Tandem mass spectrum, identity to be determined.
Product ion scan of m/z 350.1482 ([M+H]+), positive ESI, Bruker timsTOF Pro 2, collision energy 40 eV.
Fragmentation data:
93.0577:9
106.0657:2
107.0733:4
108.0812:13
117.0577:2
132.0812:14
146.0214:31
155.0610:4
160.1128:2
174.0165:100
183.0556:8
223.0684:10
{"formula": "C18H18F3N3O", "smiles": "CN(c1ccccc1)C1CCN(C(=O)c2cccnc2C(F)(F)F)C1"}
